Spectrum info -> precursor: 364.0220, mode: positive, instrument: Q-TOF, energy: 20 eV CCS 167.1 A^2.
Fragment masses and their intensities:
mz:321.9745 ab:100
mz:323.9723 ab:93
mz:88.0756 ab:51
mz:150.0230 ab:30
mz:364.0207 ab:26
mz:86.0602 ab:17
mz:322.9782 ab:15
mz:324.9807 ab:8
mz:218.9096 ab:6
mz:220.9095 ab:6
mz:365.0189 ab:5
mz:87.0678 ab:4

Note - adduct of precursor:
[M+H]+
Characteristic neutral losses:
C3H6 (propene) to 321.9745
From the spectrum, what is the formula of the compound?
C13H18BrNO4S
Report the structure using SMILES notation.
CCCOc1ccc(Br)cc1S(=O)(=O)N1CCOCC1
